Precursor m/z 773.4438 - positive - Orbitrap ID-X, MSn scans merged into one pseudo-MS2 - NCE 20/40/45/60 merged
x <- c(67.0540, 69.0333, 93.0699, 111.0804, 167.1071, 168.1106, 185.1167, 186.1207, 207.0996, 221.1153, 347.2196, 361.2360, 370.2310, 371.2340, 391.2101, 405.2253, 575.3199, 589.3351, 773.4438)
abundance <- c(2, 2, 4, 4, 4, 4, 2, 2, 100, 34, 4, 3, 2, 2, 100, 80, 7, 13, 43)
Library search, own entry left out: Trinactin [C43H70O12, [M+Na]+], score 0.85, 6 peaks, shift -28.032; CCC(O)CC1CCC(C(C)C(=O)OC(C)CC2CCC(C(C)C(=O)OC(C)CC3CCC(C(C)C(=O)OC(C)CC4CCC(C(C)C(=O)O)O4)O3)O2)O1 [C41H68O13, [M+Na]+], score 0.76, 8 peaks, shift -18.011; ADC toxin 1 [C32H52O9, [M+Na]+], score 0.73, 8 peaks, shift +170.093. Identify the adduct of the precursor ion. [M+Na]+. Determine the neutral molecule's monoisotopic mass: 750.4554. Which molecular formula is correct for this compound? C41H66O12. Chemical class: Phenylpropanoids and polyketides > Macrolides and analogues. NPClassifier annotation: Polyketides > Polyethers. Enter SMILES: CCC1CC2CCC(O2)C(C)C(=O)OC(C)CC2CCC(O2)C(C)C(=O)OC(C)CC2CCC(O2)C(C)C(=O)OC(C)CC2CCC(O2)C(C)C(=O)O1. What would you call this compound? Monactin. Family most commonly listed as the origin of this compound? Streptomycetaceae.
